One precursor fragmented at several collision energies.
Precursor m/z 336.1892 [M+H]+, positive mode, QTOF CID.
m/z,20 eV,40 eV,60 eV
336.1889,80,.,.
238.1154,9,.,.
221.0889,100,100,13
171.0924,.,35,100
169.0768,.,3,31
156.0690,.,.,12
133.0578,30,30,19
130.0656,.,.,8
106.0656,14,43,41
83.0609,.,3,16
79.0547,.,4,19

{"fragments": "221.0889 C12H11F2N2+; 133.0578 C5H7F2N2+; 106.0656 C7H8N+; 83.0609 C4H7N2+; 79.0547 C6H7+", "formula": "C18H23F2N3O", "name": "N-{2-[1-(difluoromethyl)-1H-imidazol-2-yl]-1-phenylethyl}-4-methylpentanamide", "smiles": "c1(CC(NC(=O)CCC(C)C)c2ccccc2)nccn1C(F)F"}
